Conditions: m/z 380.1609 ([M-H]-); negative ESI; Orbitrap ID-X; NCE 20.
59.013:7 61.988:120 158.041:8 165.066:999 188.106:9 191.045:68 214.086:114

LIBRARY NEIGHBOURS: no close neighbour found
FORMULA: C21H23N3O4
FRAGMENTS: 214.086 C13H12NO2-; 165.066 C8H9N2O2-
SMILES: COc1ccc(C2C(C(=O)NCc3ccncc3)OCC(=O)N2C2CC2)cc1
